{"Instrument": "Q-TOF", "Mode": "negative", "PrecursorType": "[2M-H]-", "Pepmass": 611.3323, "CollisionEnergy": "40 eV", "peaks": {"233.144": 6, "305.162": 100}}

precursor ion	C30H43N8O6-
formula	C15H22N4O3
rdbe	7
groups	carboxylic acid; amide; tertiary amine; pyrrolidine; pyrazole
smiles	O=C(CN1CCCC1C(=O)O)Nc1ccnn1C1CCCC1
